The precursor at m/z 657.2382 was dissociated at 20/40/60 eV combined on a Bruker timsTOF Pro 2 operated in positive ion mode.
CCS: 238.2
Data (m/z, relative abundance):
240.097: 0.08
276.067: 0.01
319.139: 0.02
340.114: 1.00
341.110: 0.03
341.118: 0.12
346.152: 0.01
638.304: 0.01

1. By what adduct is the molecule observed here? [2M+Na]+
2. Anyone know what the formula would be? C15H18F3NO3
3. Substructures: carboxylic acid, amide, benzene ring, trifluoromethyl
4. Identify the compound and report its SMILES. CCN(C(=O)C(C)C(=O)O)C(C)c1cccc(C(F)(F)F)c1
